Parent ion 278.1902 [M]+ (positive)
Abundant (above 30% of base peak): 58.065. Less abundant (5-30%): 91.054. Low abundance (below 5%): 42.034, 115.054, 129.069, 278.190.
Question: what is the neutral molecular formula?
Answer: C20H24N+
Question: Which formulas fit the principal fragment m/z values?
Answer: 129.069 C10H9+; 58.065 C3H8N+
Question: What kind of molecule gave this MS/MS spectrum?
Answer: Benzenoids > Benzene and substituted derivatives > Diphenylmethanes
Question: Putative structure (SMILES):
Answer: C[N+]1(C)CCC(=C(c2ccccc2)c2ccccc2)CC1
Question: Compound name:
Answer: Diphemanil
Question: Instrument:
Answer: Orbitrap ID-X
Question: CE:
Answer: 60% (normalized)
